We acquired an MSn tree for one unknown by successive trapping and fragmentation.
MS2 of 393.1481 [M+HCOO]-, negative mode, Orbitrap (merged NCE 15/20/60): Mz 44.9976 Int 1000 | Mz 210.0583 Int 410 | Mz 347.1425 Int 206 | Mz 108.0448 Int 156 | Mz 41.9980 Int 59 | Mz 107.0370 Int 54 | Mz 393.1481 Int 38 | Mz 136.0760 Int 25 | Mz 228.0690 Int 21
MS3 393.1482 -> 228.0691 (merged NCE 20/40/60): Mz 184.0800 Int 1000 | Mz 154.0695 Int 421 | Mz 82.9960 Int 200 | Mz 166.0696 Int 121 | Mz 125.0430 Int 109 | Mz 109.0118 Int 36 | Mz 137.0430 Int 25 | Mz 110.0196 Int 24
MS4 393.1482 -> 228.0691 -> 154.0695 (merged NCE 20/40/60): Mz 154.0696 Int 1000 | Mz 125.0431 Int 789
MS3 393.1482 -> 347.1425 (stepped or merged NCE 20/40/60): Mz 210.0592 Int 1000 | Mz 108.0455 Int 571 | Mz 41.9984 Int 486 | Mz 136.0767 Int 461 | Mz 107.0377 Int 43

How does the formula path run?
C19H25N2O5S- -(CH2O2)-> C18H23N2O3S-
Question: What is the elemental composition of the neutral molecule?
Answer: C18H24N2O3S
Question: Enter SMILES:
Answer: CCOc1ccccc1NC(=O)NCCC(CCO)c1cccs1
